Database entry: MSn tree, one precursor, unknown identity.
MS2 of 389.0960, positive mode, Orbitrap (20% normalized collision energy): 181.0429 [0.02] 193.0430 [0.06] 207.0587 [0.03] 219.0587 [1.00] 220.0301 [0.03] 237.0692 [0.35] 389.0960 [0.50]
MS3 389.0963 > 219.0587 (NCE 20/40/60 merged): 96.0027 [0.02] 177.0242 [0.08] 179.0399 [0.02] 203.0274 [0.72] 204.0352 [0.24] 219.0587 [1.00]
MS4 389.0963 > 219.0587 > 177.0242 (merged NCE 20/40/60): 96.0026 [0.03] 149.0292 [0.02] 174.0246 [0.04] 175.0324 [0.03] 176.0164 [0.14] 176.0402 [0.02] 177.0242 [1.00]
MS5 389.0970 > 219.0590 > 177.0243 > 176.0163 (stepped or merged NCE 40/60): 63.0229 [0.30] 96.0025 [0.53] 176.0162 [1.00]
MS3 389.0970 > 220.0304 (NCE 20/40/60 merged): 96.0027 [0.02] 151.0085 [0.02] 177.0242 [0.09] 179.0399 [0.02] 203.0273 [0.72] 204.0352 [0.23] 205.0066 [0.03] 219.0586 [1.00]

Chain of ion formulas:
C19H18FN2O4S+ -(C8H7FO3)-> C11H11N2OS+ -(C2H4N)-> C9H7NOS+ -(H)-> C9H6NOS+
1. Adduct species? [M+H]+
2. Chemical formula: C19H17FN2O4S
3. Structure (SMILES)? COc1cccc2sc(N3CC(OC(=O)COc4ccc(F)cc4)C3)nc12
